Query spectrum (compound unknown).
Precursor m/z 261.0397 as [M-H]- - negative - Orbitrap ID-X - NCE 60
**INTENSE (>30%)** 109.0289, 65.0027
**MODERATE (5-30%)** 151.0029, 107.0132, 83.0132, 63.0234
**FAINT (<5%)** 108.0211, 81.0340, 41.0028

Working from [M-H]-: M = 261.0397 + 1.0073 = 262.0470 Da.
Even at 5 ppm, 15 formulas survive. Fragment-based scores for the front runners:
C8H11ClN4O4 +0.4 ppm, 100%
C7H11N4O5P +1.0 ppm, 100%
C11H12F2O3S -2.1 ppm, 100%
C13H10O6 -2.9 ppm, 100%
Rather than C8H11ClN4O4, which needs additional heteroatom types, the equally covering C13H10O6 is selected (-2.9 ppm, RDBE 9).
Reading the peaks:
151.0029 C7H3O4-, loss of C6H6O2
109.0289 C6H5O2-, loss of C7H4O4
107.0132 C6H3O2-, loss of C7H6O4
63.0234 C5H3-, loss of C8H6O6
The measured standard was Maclurin (C13H10O6), SMILES O=C(c1ccc(O)c(O)c1)c1c(O)cc(O)cc1O.
Natural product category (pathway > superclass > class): Polyketides; Phloroglucinols; Acyl phloroglucinols
Genus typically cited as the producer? Garcinia
